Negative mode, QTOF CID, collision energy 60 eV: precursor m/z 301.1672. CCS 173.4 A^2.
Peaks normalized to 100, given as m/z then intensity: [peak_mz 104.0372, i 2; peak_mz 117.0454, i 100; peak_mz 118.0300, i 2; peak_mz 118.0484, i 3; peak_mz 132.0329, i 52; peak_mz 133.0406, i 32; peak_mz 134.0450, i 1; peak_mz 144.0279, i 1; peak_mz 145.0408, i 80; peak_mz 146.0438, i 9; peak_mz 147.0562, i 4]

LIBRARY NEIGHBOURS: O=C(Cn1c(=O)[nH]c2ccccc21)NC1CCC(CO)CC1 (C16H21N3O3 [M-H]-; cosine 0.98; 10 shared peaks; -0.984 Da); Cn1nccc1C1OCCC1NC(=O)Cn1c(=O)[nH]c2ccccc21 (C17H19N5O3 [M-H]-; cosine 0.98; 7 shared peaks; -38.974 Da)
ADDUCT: [M-H]-
NEUTRAL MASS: 302.1743
FORMULA: C16H22N4O2
FRAGMENTS: 145.0408 C8H5N2O-, 132.0329 C7H4N2O-, 117.0454 C7H5N2-
SMILES: C(N)C1C(C)CCCN1C(=O)Cn1c(=O)[nH]c2ccccc21
